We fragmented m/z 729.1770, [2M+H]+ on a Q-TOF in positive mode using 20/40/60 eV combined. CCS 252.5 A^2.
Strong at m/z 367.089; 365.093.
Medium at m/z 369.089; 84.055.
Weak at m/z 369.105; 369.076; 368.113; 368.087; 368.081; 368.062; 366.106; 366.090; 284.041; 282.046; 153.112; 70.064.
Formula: C17H18Cl2N4O
Smiles: Clc1cc(Cl)cc(C2CC2C(=O)N2CCCC2c2nncn2C)c1
